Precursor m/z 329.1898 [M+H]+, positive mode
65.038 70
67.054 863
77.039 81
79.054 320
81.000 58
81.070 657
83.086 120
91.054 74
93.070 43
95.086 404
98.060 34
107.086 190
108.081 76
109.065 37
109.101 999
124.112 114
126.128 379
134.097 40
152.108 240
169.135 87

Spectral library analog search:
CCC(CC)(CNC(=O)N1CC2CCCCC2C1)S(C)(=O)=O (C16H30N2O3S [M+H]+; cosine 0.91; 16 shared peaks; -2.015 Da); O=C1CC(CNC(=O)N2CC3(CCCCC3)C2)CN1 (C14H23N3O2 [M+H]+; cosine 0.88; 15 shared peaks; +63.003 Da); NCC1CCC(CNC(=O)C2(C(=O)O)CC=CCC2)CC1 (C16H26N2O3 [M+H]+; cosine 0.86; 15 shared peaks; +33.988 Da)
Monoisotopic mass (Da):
328.1821
Molecular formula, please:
C16H28N2O3S
Write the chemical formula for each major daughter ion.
126.128 C8H16N+, 109.101 C8H13+, 95.086 C7H11+, 81.070 C6H9+, 67.054 C5H7+
Proposed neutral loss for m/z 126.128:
C8H13NO3S
Enter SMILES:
CS(=O)(=O)C1CCCC(NC(=O)N2CC3CCCCC3C2)C1
Annotated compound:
N-(3-methanesulfonylcyclohexyl)-octahydro-1H-isoindole-2-carboxamide
Instrument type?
Bruker timsTOF Pro 2
Collision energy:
60 eV
Collision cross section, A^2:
176.2
